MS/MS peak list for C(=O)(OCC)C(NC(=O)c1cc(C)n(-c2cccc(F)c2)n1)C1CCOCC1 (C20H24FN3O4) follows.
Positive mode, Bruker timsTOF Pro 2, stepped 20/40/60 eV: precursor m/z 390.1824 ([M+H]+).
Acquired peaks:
Mz = [97.0651, 134.0403, 148.0560, 160.0436, 203.0622, 220.0885, 316.1461, 344.1407, 390.1825];
int = [4, 3, 3, 13, 100, 3, 42, 3, 10];
CCS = 197.7
